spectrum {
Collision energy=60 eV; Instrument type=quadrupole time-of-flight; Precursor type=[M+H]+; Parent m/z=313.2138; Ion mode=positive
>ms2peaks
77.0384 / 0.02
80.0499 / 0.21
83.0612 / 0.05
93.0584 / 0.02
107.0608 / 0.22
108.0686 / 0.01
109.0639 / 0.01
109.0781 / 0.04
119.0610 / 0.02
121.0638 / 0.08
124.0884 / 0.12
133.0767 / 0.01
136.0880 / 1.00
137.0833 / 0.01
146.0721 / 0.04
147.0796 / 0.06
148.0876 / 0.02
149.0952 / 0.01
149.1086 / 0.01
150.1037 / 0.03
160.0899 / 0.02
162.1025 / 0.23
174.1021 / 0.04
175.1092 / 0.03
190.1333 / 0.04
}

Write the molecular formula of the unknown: C17H24N6. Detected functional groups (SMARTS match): piperidine; pyrimidine. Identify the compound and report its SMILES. CCc1cc(N2CCC(Nc3cc(C)nc(C)n3)CC2)ncn1.
